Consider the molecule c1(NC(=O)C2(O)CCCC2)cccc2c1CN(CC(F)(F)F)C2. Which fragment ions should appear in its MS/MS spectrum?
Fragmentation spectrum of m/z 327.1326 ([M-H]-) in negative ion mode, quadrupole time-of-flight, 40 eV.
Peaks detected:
<Mz>215.080 131.062 155.061 83.012 327.133 143.061 118.066</Mz>
<rel_int>100 70 5 3 2 2 2</rel_int>
<assignment>"C10H10F3N2-" "C8H7N2-" "C10H7N2-" "C2H2F3-" "C16H18F3N2O2-" "C9H7N2-" "C8H8N-"</assignment>
